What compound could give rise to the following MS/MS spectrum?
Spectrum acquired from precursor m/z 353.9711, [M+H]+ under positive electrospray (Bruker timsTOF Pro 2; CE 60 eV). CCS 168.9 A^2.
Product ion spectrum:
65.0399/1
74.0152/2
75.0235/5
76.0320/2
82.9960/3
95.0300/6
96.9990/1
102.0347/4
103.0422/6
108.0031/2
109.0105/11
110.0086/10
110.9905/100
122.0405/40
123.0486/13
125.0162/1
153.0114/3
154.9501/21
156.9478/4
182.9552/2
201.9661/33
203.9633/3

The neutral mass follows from [M+H]+ as 353.9711 - 1.0073 = 352.9638 Da.
Elemental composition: C13H9BrFN3OS, +1.3 ppm, RDBE 10.
Fragment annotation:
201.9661 C7H6BrFN+, loss of C6H4N2OS
153.0114 C6H5N2OS+, loss of C7H5BrFN
123.0486 C7H6FN+, loss of C6H4BrN2OS
122.0405 C7H5FN+, loss of C6H5BrN2OS
103.0422 C7H5N+, loss of C6H5BrFN2OS
95.0300 C6H4F+, loss of C7H6BrN3OS
For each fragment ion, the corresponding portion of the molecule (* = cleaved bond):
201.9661 *CNc1c(F)cccc1Br
153.0114 *c1nnc(-c2cccs2)o1
123.0486 *CNc1c(*)cccc1F
122.0405 *CNc1c(*)cccc1F
The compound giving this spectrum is 2-bromo-6-fluoro-N-{[5-(thiophen-2-yl)-1,3,4-oxadiazol-2-yl]methyl}aniline, C13H9BrFN3OS, SMILES c1(-c2cccs2)nnc(CNc2c(F)cccc2Br)o1.
